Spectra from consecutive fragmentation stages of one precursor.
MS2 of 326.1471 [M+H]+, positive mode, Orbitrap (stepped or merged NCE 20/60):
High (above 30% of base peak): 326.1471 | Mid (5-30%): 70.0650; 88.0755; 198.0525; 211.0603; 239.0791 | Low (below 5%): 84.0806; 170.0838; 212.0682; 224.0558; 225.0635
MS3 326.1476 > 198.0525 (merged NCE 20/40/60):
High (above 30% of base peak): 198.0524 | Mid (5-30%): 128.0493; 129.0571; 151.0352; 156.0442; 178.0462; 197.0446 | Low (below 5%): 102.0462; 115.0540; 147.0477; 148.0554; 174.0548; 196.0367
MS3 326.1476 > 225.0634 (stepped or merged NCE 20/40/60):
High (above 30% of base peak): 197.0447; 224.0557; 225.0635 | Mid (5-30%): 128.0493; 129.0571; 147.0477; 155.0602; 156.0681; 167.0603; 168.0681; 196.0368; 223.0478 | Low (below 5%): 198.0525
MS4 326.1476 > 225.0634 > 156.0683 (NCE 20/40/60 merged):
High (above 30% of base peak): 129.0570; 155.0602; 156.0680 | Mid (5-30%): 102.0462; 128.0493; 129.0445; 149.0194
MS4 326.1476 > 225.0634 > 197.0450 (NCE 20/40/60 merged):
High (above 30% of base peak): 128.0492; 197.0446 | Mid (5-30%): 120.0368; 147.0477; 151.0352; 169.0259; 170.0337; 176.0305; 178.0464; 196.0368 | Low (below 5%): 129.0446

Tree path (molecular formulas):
C16H19F3N3O+ -(C6H12N2O)-> C10H7F3N+
C16H19F3N3O+ -(C5H11NO)-> C11H8F3N2+ -(CF3)-> C10H8N2+
C16H19F3N3O+ -(C5H11NO)-> C11H8F3N2+ -(CH2N)-> C10H6F3N+
{"formula": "C16H18F3N3O", "name": "2-{4-[7-(trifluoromethyl)quinolin-4-yl]piperazin-1-yl}ethan-1-ol", "smiles": "OCCN1CCN(c2ccnc3cc(C(F)(F)F)ccc23)CC1"}
